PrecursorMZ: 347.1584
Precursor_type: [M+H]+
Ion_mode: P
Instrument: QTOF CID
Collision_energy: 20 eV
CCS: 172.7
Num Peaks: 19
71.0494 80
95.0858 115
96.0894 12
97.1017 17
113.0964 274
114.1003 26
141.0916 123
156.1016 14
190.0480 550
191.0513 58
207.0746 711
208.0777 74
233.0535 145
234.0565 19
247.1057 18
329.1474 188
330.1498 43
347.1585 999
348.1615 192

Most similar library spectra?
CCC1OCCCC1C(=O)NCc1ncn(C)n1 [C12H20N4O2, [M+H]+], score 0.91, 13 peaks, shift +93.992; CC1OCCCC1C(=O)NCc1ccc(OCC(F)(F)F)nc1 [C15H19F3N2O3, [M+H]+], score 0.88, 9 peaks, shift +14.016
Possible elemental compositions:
C11H25ClF2N6S (-2.0 ppm), C16H21F3N2O3 (+2.0 ppm), C14H23F5N2S (+2.6 ppm), C16H24F2N2O2S (-4.4 ppm), C9H24FN6O5P (-5.4 ppm); 67 CHNOPSFCl formulas within 10 ppm
What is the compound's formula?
C16H21F3N2O3
Identify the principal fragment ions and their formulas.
329.1474 C16H20F3N2O2+; 233.0535 C9H8F3N2O2+; 207.0746 C8H10F3N2O+; 190.0480 C8H7F3NO+; 141.0916 C8H13O2+; 113.0964 C7H13O+; 95.0858 C7H11+; 71.0494 C4H7O+
Which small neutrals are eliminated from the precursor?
H2O (water) to 329.1474
Structure, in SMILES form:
FC(F)(F)COc1ncccc1CNC(=O)C1CCCOC1CC
